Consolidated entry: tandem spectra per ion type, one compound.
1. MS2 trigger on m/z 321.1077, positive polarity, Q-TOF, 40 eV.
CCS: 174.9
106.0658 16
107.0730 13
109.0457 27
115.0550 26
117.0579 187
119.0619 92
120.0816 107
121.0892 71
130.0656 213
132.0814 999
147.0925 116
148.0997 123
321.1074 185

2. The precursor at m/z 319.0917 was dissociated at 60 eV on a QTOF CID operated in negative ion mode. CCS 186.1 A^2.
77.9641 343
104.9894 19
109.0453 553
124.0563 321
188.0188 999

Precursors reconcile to 320.1004 from 321.1077 as [M+H]+, 320.0990 from 319.0917 as [M-H]-.
Question: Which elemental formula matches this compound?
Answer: C16H17FN2O2S
Question: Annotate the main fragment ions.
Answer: from the [M+H]+ precursor, 148.0997 C9H12N2+, 130.0656 C9H8N+
Question: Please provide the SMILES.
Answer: Cc1cc(S(=O)(=O)NC2CCc3ncccc3C2)ccc1F
